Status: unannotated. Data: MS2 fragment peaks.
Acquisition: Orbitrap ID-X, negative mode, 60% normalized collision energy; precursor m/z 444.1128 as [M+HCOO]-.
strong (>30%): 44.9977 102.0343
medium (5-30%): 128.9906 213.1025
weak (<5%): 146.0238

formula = C21H19ClFN3O2
rdbe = 13
smiles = O=C(NCc1nn(C2CCCC2)c(=O)c2ccccc12)c1c(F)cccc1Cl
